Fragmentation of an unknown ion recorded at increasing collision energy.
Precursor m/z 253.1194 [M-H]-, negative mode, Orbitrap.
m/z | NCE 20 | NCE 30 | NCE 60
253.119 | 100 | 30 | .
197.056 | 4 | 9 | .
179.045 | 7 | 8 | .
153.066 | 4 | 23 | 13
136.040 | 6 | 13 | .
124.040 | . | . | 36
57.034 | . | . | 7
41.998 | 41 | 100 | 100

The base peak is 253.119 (C12H17N2O4-) when the collision energy is low and 41.998 (CNO-) when it is high.
Annotate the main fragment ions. 153.066 C7H9N2O2-, 136.040 C7H6NO2-, 41.998 CNO-. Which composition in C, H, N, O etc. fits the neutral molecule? C12H18N2O4. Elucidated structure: CC(C)(C)OC(=O)N1CC2(CC(=O)CC(=O)N2)C1.
